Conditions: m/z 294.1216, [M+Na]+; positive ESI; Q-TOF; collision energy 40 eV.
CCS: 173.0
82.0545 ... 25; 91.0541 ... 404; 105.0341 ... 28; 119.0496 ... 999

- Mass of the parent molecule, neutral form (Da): 271.1321
- Formulas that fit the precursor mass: C15H17N3O2 (+1.1 ppm), C8H17N9S (-1.4 ppm), C14H22ClNO2 (-5.6 ppm); 20 CHNOPSFCl formulas within 10 ppm
- Best-fit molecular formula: C15H17N3O2
- Indicative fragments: 105.0341 = benzoyl
- Identify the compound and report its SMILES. Cc1ccc(C(=O)N2CCCCC2c2ncon2)cc1
